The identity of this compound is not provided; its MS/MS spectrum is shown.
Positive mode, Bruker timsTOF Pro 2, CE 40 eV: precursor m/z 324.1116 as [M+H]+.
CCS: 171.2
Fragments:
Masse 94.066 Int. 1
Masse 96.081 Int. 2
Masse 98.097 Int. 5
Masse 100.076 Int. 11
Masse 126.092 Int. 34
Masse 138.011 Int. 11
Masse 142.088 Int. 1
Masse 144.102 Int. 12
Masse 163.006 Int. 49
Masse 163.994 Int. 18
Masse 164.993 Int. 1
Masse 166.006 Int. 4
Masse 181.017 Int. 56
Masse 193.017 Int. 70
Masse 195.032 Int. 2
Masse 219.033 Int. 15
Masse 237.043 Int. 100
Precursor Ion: C15H19ClN3O3+
Fragments: 237.043 C11H10ClN2O2+; 193.017 C9H6ClN2O+; 181.017 C8H6ClN2O+; 163.006 C8H4ClN2+; 126.092 C7H12NO+
Neutral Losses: C4H9NO (morpholine) to 237.043
Formula: C15H18ClN3O3
Groups: alcohol; tertiary amine; benzene ring; morpholine; pyrimidine; aryl chloride
Smiles: O=c1c2cc(Cl)ccc2ncn1CC(O)CN1CCOCC1
